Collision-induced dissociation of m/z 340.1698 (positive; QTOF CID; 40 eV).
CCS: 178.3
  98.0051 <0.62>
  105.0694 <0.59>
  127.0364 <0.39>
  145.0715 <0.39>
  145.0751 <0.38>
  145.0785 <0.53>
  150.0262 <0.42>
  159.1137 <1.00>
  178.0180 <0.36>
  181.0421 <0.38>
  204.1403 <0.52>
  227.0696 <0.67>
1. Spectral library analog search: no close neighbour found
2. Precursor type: [M+H]+
3. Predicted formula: C16H25N3O3S
4. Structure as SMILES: CC(C)NS(=O)(=O)c1cccnc1N1CCC(C2CCOC2)C1
